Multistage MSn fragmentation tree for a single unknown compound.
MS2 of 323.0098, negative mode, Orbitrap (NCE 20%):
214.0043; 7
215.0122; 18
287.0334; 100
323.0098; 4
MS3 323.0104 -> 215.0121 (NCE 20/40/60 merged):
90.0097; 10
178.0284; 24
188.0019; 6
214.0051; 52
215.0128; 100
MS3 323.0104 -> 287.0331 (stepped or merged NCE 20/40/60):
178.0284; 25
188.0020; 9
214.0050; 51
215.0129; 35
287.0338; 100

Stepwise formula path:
C13H9Cl2N4O2- -(C3H5ClO2)-> C10H4ClN4-
C13H9Cl2N4O2- -(ClH)-> C13H8ClN4O2-
Q: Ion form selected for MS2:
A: [M-H]-
Q: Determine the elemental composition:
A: C13H10Cl2N4O2
Q: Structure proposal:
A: CCOC(=O)c1nn(-c2ccc(Cl)cc2Cl)c(N)c1C#N
